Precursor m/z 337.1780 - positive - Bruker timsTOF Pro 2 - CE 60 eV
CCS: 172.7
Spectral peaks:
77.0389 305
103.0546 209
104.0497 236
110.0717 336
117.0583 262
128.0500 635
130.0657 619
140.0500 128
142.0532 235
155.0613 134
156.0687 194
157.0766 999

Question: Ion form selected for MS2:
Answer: [M+H]+
Question: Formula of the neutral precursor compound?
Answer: C18H20N6O
Question: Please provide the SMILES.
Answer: CCc1nnc2n1CCN(C(=O)Cc1cnn(-c3ccccc3)c1)C2
